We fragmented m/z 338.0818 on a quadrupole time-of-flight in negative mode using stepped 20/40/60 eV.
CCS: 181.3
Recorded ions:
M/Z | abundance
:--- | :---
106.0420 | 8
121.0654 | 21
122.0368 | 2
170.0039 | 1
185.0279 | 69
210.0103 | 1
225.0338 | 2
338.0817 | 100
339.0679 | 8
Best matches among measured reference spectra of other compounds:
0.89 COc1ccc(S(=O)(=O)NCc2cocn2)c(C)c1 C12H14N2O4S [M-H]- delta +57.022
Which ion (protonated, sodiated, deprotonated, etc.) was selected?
[M-H]-
Mass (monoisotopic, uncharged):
339.0889
Composition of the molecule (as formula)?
C14H17N3O5S
State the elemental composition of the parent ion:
C14H16N3O5S-
Structure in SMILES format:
CCOC(=O)c1cc(NS(=O)(=O)c2ccc(OC)cc2C)[nH]n1
